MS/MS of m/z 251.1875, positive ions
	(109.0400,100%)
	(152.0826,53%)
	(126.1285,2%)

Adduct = [M+H]+
Neutral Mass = 250.1794
Candidate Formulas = C10H23FN4O2 (-1.1 ppm), C11H27N2O2P (-3.2 ppm), C13H22N4O (+3.4 ppm), C12H26O5 (+8.8 ppm); 5 CHNOPSFCl formulas within 10 ppm
Formula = C13H22N4O
Precursor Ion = C13H23N4O+
Groups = amide, tertiary amine, piperidine, pyrazole
Smiles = CC1CCCN(CCNC(=O)c2cnn(C)c2)C1
Instrument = Bruker timsTOF Pro 2
Collision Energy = 40 eV
Ccs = 159.7
